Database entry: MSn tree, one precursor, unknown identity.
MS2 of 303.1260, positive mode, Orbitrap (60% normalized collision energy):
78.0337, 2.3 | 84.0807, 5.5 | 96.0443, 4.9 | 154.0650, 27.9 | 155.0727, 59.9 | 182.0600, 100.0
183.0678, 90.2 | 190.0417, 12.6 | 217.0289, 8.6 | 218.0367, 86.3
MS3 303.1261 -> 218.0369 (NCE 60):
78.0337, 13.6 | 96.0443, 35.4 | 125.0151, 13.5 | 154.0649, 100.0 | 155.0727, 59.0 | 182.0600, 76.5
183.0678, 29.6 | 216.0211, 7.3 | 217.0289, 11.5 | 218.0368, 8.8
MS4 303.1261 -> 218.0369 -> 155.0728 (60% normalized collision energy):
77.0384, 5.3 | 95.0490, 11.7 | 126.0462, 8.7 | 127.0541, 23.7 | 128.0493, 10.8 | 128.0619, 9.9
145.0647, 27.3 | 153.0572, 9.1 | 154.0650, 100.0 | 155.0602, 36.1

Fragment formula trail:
C17H20ClN2O+ -(C5H11N)-> C12H9ClNO+ -(CClO)-> C11H9N+
Adduct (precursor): [M+H]+. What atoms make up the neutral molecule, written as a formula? C17H19ClN2O. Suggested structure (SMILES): c1(Cl)ccccc1Oc1ncccc1CN1CCCCC1.
